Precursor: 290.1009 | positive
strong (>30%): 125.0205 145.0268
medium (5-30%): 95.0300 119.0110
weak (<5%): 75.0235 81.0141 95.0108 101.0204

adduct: [M+H]+
formula: C13H14F3NO3
fragments: 145.0268 C7H4F3+
smiles: Fc1c(F)cc(CN2CC(O)CC2C(=O)OC)cc1F
instrument: Bruker timsTOF Pro 2
collision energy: 60 eV
ccs: 158.9
